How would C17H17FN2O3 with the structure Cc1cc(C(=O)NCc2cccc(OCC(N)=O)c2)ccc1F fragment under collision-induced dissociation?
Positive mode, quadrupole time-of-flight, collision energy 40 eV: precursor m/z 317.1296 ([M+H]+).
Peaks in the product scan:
mz,intensity
77.039,6
79.054,2
91.054,2
106.064,4
107.049,100
109.045,17
137.040,59
147.044,3
164.071,47
CCS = 168.2
